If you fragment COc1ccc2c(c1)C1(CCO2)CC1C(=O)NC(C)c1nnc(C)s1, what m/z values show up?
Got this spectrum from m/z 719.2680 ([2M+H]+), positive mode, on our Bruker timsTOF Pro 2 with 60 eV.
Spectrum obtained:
m/z:101.0172 | i:22.5
m/z:127.0318 | i:4.6
m/z:144.0586 | i:30.7
m/z:157.0635 | i:2.1
m/z:161.0590 | i:2.3
m/z:161.0978 | i:2.4
m/z:202.0637 | i:3.5
m/z:217.0859 | i:100.0
CCS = 250.6
